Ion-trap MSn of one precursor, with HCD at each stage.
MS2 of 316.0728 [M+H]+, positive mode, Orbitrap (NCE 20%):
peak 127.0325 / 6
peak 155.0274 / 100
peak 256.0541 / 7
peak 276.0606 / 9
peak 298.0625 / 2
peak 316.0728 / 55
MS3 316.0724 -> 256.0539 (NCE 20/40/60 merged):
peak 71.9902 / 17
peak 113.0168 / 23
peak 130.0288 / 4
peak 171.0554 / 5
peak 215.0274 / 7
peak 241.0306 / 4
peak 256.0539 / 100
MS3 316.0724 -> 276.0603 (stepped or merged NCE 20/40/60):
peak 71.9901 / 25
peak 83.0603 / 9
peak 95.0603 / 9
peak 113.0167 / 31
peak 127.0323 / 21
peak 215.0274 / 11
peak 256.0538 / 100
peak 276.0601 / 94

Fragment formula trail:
C13H13F3N3OS+ -(F3H3)-> C13H10N3OS+
C13H13F3N3OS+ -(F2H2)-> C13H11FN3OS+
Give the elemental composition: C13H12F3N3OS. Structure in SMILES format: Cn1ccnc1SCC(=O)Nc1ccccc1C(F)(F)F.
